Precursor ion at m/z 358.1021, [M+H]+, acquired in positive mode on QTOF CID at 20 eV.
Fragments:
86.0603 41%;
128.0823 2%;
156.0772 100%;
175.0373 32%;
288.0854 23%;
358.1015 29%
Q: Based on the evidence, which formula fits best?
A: C15H14F3N3O4
Q: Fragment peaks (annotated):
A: 175.0373 C8H6F3O+; 156.0772 C6H10N3O2+; 86.0603 C4H8NO+
Q: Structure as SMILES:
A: c1(CC(=O)N2CCOCC2c2ncon2)cccc(OC(F)(F)F)c1
